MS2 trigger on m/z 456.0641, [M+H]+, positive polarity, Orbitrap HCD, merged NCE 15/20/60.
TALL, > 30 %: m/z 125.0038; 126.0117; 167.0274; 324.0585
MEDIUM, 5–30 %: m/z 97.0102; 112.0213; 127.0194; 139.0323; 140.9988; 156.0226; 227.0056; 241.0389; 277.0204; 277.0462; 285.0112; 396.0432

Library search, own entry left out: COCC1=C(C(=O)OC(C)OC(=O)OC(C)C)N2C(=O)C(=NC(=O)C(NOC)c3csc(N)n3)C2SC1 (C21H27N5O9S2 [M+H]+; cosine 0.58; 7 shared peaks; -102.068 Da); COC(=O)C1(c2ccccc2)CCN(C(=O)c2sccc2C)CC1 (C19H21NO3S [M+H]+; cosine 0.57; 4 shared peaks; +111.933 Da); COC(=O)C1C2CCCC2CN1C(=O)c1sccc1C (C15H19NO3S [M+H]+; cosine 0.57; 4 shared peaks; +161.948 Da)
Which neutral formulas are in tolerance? C16H17N5O7S2 (-0.3 ppm), C15H12F3N9OS2 (+2.2 ppm), C12H18Cl2F3N5O6 (-4.0 ppm), C18H16Cl2F5N3O (-4.9 ppm); 175 CHNOPSFCl formulas within 5 ppm
MolecularFormula: C16H17N5O7S2
Natural-product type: Amino acids and Peptides; β-lactams; Cephalosporins
Which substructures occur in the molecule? carboxylic acid, ester, amide, lactam, thioether, thiazole
Annotated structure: C12SCC(COC(C)=O)=C(C(=O)O)N1C(=O)C2NC(=O)C(=NOC)c1csc(N)n1
Identify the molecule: cefotaxime
Reported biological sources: Melodinus khasianus, Melodinus cochinchinensis
